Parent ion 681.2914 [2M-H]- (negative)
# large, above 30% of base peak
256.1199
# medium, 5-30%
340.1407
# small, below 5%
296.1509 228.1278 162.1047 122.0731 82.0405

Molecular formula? C17H19N5O3. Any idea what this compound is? 6-[3-(4-cyclopropyl-4H-1,2,4-triazol-3-yl)piperidine-1-carbonyl]pyridine-3-carboxylic acid. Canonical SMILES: O=C(O)c1ccc(C(=O)N2CCCC(c3nncn3C3CC3)C2)nc1. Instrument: Bruker timsTOF Pro 2. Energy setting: 60 eV. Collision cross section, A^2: 251.0.
